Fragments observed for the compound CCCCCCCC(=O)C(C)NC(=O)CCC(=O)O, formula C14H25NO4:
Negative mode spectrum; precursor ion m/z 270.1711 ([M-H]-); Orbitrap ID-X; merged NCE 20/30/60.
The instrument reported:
minor (up to 5%): 55.0186 [C3H3O-]
intermediate (5 to 30%): 41.9982 [CNO-] 72.0452 [C3H6NO-] 99.0085 [C4H3O3-] 126.0558 [C6H8NO2-] 170.1548 [C10H20NO-] 208.1701 [C13H22NO-] 226.1805 [C13H24NO2-] 234.1492 [C14H20NO2-]
dominant (over 30%): 98.0245 [C4H4NO2-] 252.1595 [C14H22NO3-] 270.1700 [C14H24NO4-]
